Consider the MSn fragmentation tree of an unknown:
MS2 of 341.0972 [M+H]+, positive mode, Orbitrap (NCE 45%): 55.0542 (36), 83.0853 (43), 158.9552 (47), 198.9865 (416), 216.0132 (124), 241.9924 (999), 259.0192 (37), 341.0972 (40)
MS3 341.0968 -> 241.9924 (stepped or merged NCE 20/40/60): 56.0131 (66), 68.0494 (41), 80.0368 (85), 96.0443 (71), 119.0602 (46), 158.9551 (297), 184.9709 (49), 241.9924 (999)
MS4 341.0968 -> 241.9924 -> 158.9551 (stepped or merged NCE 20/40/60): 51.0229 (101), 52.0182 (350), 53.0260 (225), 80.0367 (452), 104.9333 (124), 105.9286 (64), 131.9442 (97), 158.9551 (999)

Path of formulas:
C14H22BrN4O+ -(C6H13N)-> C8H9BrN3O+ -(C4H5NO)-> C4H4BrN2+
- Molecular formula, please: C14H21BrN4O
- Inferred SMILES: O=C(NC1CCCCC1)N1CC(Cn2cc(Br)cn2)C1
